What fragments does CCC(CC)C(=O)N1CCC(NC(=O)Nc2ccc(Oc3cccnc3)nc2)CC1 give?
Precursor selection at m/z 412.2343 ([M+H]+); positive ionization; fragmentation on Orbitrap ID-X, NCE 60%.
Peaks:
**s, above 30% of base peak** 214.061 [C11H8N3O2+], 84.081 [C5H10N+]
**m, 5-30%** 71.085 [C5H11+], 109.076 [C6H9N2+], 188.082 [C10H10N3O+], 56.049 [C3H6N+], 101.107 [C5H13N2+], 186.066 [C10H8N3O+], 55.054 [C4H7+], 43.054 [C3H7+]
**w, below 5%** 137.034 [C6H5N2O2+], 175.037 [C8H5N3O2+]
